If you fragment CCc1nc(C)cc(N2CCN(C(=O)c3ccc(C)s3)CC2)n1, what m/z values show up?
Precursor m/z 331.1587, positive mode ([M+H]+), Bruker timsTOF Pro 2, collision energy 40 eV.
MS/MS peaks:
short: [127.002 / 137.107 / 196.062]
medium: [70.065 [C4H8N+] / 164.118 [C9H14N3+] / 331.159 [C17H23N4OS+]]
tall: [125.006 [C6H5OS+] / 194.064 [C10H12NOS+]]
